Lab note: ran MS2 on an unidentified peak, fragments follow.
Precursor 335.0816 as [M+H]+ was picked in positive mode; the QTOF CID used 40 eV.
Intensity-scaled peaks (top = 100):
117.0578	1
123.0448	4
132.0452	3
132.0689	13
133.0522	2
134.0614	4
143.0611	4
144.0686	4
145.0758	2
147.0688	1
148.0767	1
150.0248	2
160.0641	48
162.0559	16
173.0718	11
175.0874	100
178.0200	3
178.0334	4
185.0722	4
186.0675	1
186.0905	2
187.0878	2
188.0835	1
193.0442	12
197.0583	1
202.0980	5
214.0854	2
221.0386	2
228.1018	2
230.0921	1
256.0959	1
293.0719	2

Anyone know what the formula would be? C14H14N4O4S. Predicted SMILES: COc1cccc(-n2ccnc2S(=O)(=O)Cc2noc(C)n2)c1.
